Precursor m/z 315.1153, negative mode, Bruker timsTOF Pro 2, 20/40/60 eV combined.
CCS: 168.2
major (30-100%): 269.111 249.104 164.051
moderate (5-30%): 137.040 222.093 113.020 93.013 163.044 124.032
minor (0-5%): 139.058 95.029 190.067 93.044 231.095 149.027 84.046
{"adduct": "[M+HCOO]-", "formula": "C13H16F2N2O2", "smiles": "CC(NC(=O)C1CC(O)CN1)c1ccc(F)cc1F"}
